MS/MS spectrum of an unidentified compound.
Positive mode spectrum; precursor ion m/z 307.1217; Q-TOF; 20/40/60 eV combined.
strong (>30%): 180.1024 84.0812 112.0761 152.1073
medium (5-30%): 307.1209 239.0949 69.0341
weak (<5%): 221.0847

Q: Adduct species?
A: [M+H]+
Q: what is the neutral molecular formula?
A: C16H19ClN2O2
Q: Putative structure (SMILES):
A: C1(C(=O)N2CCCC(C(=O)Nc3ccccc3Cl)C2)CC1
